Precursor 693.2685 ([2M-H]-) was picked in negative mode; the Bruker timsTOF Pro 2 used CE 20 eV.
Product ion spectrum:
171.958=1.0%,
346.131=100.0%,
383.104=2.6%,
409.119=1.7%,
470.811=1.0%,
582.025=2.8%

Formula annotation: C19H17N5O2.
